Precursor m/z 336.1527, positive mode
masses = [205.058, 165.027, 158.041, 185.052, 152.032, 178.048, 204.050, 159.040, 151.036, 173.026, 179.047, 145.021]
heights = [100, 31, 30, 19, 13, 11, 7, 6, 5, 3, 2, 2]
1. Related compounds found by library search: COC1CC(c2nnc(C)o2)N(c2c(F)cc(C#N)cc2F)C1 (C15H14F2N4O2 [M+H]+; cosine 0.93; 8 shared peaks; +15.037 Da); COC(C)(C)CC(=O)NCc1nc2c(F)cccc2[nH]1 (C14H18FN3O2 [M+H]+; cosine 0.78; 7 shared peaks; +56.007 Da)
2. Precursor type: [M+H]+
3. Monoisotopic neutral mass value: 335.1445
4. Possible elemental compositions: C9H21ClF3N7O (+1.8 ppm), C17H19F2N3O2 (+2.7 ppm), C9H24ClF2N7S (-4.8 ppm), C23H17N3 (+9.5 ppm); 45 CHNOPSFCl formulas within 10 ppm
5. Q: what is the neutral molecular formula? C17H19F2N3O2
6. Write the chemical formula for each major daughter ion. 205.058 C11H7F2N2+; 204.050 C11H6F2N2+; 178.048 C10H6F2N+; 165.027 C8H3F2N2+; 152.032 C8H4F2N+
7. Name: 3,5-difluoro-4-[(2S,4S)-4-methoxy-2-(pyrrolidine-1-carbonyl)pyrrolidin-1-yl]benzonitrile
8. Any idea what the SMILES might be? C(=O)(C1CC(OC)CN1c1c(F)cc(C#N)cc1F)N1CCCC1
9. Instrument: Bruker timsTOF Pro 2
10. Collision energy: 60 eV
11. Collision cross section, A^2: 174.1
